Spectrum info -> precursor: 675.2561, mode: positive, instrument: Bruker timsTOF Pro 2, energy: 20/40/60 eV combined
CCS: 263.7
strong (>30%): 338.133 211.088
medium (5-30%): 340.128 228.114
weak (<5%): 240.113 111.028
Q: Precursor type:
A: [2M+H]+
Q: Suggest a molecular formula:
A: C19H19N3OS
Q: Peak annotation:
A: 338.133 C19H20N3OS+, 240.113 C14H14N3O+, 228.114 C13H14N3O+, 211.088 C13H11N2O+
Q: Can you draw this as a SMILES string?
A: O=C(NCCc1cccs1)c1cc(C2CC2)nn1-c1ccccc1
